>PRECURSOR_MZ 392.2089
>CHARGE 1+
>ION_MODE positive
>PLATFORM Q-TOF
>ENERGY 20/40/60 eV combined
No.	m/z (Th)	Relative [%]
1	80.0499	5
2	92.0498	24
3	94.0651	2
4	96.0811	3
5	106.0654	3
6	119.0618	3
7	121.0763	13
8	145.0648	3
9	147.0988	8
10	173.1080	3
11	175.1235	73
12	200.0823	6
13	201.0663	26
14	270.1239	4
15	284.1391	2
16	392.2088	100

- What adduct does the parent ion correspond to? [M+H]+
- Assigned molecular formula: C22H25N5O2
- Identify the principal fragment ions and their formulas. 270.1239 C15H16N3O2+, 201.0663 C11H9N2O2+, 200.0823 C11H10N3O+, 175.1235 C11H15N2+, 121.0763 C7H9N2+, 106.0654 C7H8N+, 92.0498 C6H6N+, 80.0499 C5H6N+
- Structure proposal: n1[nH]c(C(=O)NC2CCN(Cc3ccncc3)CC2)cc1-c1cccc(OC)c1
